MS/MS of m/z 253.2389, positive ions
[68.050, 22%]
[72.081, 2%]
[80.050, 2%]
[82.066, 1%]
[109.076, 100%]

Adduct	[M+H]+
Candidate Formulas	C14H28N4 (+0.9 ppm)
Formula	C14H28N4
Fragments	109.076 C6H9N2+; 68.050 C4H6N+
Smiles	Cc1n[nH]c(C)c1CNCC(CC(C)C)N(C)C
Instrument	Bruker timsTOF Pro 2
Collision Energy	60 eV
Ccs	160.3
